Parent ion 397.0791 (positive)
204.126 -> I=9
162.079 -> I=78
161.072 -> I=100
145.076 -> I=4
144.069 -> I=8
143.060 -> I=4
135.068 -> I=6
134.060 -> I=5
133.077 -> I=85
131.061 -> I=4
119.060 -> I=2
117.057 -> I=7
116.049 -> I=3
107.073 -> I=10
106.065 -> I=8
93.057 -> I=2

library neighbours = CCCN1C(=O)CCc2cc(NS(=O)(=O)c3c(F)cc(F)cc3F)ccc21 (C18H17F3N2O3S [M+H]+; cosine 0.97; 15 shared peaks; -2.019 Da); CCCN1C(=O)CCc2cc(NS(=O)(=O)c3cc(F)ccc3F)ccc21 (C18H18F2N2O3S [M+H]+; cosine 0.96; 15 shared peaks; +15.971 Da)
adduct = [M+H]+
formula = C18H18ClFN2O3S
precursor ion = C18H19ClFN2O3S+
fragments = 162.079 C9H10N2O+, 133.077 C8H9N2+, 117.057 C8H7N+, 107.073 C7H9N+, 106.065 C7H8N+
smiles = CCCN1C(=O)CCc2cc(NS(=O)(=O)c3cc(F)ccc3Cl)ccc21
name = 2-chloro-5-fluoro-N-(2-oxo-1-propyl-1,2,3,4-tetrahydroquinolin-6-yl)benzene-1-sulfonamide
instrument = Bruker timsTOF Pro 2
collision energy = 60 eV
ccs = 192.1
